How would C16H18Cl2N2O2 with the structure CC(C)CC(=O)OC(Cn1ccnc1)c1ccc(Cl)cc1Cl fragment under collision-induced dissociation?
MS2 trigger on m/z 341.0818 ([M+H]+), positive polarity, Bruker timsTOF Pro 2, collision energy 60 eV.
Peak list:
69.045 (43, C3H5N2+), 99.023 (27), 135.000 (45, C8H4Cl+), 136.008 (100, C8H5Cl+), 170.977 (32, C8H5Cl2+), 203.037 (28, C11H8ClN2+)
CCS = 182.0
